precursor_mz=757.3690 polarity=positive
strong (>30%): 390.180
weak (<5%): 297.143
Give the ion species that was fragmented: [2M+Na]+. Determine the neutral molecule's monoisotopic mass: 367.1896. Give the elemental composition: C21H25N3O3. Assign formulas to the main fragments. 390.180 C21H25N3NaO3+. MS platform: Bruker timsTOF Pro 2. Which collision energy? stepped 20/40/60 eV. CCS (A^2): 277.8.
